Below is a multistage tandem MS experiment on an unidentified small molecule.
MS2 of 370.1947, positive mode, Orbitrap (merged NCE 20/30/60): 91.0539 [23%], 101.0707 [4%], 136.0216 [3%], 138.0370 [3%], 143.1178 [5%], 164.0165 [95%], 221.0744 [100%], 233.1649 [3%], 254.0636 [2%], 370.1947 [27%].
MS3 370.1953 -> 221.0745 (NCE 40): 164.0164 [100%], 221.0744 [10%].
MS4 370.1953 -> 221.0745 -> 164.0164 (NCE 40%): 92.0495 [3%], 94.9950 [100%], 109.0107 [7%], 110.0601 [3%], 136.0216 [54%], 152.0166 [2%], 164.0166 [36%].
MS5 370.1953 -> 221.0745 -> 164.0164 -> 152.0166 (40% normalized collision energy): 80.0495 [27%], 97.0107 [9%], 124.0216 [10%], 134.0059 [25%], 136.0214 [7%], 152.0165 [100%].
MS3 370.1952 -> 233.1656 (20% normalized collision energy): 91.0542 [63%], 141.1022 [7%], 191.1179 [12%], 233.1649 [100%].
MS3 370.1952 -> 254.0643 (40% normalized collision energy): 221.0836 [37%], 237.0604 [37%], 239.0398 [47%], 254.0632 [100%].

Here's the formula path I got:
C21H28N3OS+ -(C10H15N)-> C11H13N2OS+ -(C3H7N)-> C8H6NOS+ -(C)-> C7H6NOS+
C21H28N3OS+ -(C7H7NS)-> C14H21N2O+
{"adduct": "[M+H]+", "formula": "C21H27N3OS", "smiles": "CC(C)N(CCCNC(=O)c1cc2sccc2n1C)Cc1ccccc1"}
